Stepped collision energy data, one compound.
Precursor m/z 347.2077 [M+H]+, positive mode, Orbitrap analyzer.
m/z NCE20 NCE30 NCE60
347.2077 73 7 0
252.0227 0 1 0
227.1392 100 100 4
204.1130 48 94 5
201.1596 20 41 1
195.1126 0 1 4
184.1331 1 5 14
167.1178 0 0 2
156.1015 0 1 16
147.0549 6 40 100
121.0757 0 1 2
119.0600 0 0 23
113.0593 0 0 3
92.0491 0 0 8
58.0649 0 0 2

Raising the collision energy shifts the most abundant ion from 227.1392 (C11H19N2O3+) to 147.0549 (C8H7N2O+).
What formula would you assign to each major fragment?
227.1392 C11H19N2O3+; 204.1130 C11H14N3O+; 201.1596 C10H21N2O2+; 184.1331 C10H18NO2+; 156.1015 C8H14NO2+; 147.0549 C8H7N2O+; 119.0600 C7H7N2+
What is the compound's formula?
C18H26N4O3
Can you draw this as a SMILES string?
COC(=O)C1CCN(CCCNC(=O)c2cc3c(ccn3C)[nH]2)CC1
